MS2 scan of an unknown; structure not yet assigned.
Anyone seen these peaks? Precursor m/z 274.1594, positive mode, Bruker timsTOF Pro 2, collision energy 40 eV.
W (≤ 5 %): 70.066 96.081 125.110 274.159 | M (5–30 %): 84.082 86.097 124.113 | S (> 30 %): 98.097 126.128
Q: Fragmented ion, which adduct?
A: [M+H]+
Q: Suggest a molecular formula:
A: C12H23N3O2S
Q: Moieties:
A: tertiary amine; nitrile; sulfonamide; piperidine
Q: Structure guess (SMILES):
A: CC(CN1CCCCC1)NS(=O)(=O)CCCC#N
